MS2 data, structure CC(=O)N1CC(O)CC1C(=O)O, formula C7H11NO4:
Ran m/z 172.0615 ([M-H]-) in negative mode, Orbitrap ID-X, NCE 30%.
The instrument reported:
41.9981:4[CNO-] 72.0450:27[C3H6NO-] 82.0294:2[C4H4NO-] 100.0399:33[C4H6NO2-] 128.0347:11[C5H6NO3-] 130.0504:100[C5H8NO3-]
